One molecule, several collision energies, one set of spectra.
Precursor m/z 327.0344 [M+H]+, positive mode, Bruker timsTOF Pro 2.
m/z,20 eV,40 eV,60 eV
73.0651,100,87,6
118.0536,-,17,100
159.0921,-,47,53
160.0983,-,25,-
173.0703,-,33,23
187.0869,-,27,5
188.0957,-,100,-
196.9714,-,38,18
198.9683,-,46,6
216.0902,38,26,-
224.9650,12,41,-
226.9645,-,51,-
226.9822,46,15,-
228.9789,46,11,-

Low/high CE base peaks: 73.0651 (C4H9O+) / 118.0536 (C7H6N2+).
Fragments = 226.9822 C8H8BrN2O+, 224.9650 C8H6BrN2O+, 216.0902 C12H12N2O2+, 196.9714 C7H6BrN2+, 188.0957 C11H12N2O+, 187.0869 C11H11N2O+, 173.0703 C10H9N2O+, 160.0983 C7H14NO3+
Formula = C13H15BrN2O3
Smiles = C(=O)(C(CC)OC)N1CC(=O)Nc2ccc(Br)cc21
